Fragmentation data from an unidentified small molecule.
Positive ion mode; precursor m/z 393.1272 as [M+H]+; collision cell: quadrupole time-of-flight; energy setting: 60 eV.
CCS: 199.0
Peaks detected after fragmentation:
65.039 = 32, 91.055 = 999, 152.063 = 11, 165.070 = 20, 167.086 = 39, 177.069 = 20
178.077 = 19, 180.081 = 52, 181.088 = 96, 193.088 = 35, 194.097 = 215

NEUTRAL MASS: 392.1195
PRECURSOR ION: C22H21N2O3S+
FORMULA: C22H20N2O3S
SMILES: O=C(CNS(=O)(=O)Cc1ccccc1)Nc1ccc2c(c1)Cc1ccccc1-2
